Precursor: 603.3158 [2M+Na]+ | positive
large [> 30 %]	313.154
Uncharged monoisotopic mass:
290.1630
Which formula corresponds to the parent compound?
C16H22N2O3
Which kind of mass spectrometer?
Bruker timsTOF Pro 2
Which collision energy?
20 eV
Collision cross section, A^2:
244.1
